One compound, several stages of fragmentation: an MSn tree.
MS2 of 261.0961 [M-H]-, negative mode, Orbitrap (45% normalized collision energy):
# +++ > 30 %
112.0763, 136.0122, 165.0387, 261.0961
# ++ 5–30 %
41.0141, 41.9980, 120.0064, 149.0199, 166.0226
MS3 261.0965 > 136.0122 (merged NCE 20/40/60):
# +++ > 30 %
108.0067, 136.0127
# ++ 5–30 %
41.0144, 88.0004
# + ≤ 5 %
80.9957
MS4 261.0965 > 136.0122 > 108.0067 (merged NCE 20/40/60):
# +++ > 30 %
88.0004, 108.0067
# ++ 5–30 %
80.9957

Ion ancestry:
C10H12F3N4O- -(C7H11NO)-> C3HF3N3- -(N2)-> C3HF3N-
{"formula": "C10H13F3N4O", "smiles": "O=C(NCc1nc(C(F)(F)F)n[nH]1)C1CCCC1"}
